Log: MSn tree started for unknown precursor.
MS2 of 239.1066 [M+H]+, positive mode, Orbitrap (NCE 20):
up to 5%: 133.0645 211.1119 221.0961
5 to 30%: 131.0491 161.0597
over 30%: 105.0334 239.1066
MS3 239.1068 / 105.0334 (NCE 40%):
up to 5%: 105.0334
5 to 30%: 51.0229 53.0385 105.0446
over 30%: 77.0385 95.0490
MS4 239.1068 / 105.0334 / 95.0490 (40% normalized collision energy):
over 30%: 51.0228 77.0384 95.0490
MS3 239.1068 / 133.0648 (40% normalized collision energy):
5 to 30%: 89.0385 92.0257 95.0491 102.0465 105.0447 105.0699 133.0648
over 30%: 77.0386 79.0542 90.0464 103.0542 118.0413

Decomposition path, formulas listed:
C16H15O2+, minus C9H10O gives C7H5O+
C16H15O2+, minus C7H6O gives C9H9O+
formula: C16H14O2
class: Phenylpropanoids and polyketides > Linear 1,3-diarylpropanoids
name: 4-Methoxychalcone
smiles: COc1ccc(C=CC(=O)c2ccccc2)cc1
